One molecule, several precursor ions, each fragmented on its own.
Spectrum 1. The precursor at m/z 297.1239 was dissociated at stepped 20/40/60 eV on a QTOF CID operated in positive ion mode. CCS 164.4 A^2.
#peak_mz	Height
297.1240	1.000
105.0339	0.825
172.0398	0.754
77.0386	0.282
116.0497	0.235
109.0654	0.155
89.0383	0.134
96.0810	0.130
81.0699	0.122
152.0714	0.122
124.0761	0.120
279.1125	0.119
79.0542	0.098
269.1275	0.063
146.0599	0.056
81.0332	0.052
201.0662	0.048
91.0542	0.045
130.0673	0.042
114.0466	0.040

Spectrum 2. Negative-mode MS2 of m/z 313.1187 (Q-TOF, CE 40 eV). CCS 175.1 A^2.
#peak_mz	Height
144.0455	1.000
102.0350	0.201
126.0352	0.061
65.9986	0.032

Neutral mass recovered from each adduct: 314.1272 from 297.1239 as [M+H-H2O]+, 314.1260 from 313.1187 as [M-H]-.
FORMULA: C17H18N2O4
FRAGMENTS: from the [M-H]- precursor, 144.0455 C9H6NO-, 126.0352 C9H4N-, 65.9986 C3NO-
SMILES: O=C(O)CC1CCCN(C(=O)c2cc(-c3ccccc3)on2)C1
